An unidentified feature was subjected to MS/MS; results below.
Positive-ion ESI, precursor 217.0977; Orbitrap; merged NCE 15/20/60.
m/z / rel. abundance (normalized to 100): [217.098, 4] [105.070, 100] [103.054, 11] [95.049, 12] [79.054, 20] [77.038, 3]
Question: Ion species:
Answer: [M+H]+
Question: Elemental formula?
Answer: C12H12N2O2
Question: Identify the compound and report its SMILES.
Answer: Cc1cccc(Cn2cc(C(=O)O)cn2)c1
